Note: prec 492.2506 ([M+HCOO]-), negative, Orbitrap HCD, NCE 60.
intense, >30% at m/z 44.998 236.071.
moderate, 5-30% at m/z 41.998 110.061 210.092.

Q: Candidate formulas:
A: C27H33N3O3 (+0.5 ppm), C24H37ClF3NO (+1.8 ppm), C16H36ClF2N7O3 (-2.7 ppm), C22H33F4N3O2 (+3.4 ppm), C15H37N5O10 (-3.7 ppm); 45 CHNOPSFCl formulas within 5 ppm
Q: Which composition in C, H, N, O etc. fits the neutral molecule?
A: C27H33N3O3
Q: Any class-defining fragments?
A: 41.998 = cyanate
Q: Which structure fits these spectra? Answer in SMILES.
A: CC1CCN(C(=O)C2CCN(C(=O)Nc3cccc(-c4ccc5c(c4)CCO5)c3)CC2)CC1
